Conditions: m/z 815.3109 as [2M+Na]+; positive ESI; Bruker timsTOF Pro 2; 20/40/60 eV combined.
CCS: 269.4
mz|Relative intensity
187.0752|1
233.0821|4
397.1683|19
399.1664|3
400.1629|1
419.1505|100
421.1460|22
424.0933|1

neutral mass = 396.1605
formula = C23H25ClN2O2
rdbe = 12
groups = amide; aniline nitrogen; benzene ring; pyrrolidine; aryl chloride
smiles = O=C(NCC1CCN(c2ccccc2Cl)C1)C1CC12CCOc1ccccc12
